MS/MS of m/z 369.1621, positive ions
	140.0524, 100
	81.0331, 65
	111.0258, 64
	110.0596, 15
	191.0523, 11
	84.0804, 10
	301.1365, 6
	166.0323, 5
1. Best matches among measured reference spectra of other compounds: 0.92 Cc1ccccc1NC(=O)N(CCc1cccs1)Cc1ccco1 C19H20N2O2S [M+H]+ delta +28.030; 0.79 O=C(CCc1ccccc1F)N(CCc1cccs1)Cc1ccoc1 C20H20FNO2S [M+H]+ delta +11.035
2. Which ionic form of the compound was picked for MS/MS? [M+H]+
3. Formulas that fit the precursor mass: C13H20N8O5 (-2.3 ppm), C21H24N2O2S (-2.8 ppm), C14H29N2O5PS (+3.7 ppm), C21H21F5 (-4.1 ppm), C18H25ClF4O (+4.9 ppm); 43 CHNOPSFCl formulas within 5 ppm
4. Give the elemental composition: C21H24N2O2S
5. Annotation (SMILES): O=C(NCCCc1ccccc1)N(CCc1cccs1)Cc1ccco1
6. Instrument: Orbitrap ID-X
7. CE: NCE 30%
